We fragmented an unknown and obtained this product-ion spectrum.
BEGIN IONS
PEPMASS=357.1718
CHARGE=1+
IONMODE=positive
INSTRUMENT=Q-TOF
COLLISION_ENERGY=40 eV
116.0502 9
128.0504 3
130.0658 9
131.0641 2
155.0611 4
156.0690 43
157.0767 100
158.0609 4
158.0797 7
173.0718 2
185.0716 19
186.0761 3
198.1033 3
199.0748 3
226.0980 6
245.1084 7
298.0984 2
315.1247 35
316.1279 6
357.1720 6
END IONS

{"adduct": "[M+H]+", "neutral_losses": "C3H6 (propene) to 315.1247", "formula": "C22H20N4O", "groups": "amide; nitrile; benzene ring", "smiles": "CC(C)N(Cc1ccc(C#N)cc1)C(=O)c1cnnc(-c2ccccc2)c1"}
